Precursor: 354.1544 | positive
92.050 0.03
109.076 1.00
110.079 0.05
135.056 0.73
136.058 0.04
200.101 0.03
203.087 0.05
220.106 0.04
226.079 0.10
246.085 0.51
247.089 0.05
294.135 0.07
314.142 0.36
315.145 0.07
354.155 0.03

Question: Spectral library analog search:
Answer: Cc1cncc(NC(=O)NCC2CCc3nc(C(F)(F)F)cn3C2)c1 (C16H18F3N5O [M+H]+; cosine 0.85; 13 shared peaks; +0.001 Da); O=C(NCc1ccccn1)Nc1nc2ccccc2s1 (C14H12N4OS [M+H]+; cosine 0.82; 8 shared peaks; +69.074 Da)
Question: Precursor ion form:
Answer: [M+H]+
Question: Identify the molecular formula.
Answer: C16H18F3N5O
Question: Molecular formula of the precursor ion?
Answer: C16H19F3N5O+
Question: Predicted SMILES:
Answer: Cc1cc(NC(=O)NCC2CCc3nc(C(F)(F)F)cn3C2)ccn1
Question: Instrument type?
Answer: Bruker timsTOF Pro 2
Question: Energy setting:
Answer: 40 eV
Question: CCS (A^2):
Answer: 175.8
